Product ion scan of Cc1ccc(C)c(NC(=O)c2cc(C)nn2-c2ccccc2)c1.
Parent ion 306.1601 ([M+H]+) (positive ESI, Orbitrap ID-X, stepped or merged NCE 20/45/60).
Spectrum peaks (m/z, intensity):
mz,intensity
91.054,10
105.070,9
116.049,8
118.065,8
159.092,43
171.055,14
185.071,44
306.160,100
